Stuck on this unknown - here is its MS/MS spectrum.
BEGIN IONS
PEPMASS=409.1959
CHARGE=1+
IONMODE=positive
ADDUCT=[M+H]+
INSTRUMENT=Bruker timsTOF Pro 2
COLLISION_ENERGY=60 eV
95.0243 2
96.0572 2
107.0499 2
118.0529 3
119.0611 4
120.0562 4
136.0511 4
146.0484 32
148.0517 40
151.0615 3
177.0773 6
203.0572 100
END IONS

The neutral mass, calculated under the [M+H]+ assumption, is 409.1959 - 1.0073 = 408.1886 Da.
Accurate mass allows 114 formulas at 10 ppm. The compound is C21H24N6O3 (-5.8 ppm, 13 rings plus double bonds).
Assigned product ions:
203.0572 C9H7N4O2+, loss of C12H18N2O
177.0773 C8H9N4O+, loss of C13H16N2O2
119.0611 C7H7N2+, loss of C14H18N4O3
These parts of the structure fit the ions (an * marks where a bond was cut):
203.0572 *C(=O)c1cnn(-c2ccc(=O)[nH]n2)c1C
177.0773 *c1cnn(-c2ccc(=O)[nH]n2)c1C
119.0611 *Nc1ccc(C)c(N*)c1
Structure: Cc1ccc(NC(=O)C(C)(C)C)cc1NC(=O)c1cnn(-c2ccc(=O)[nH]n2)c1C (C21H24N6O3).
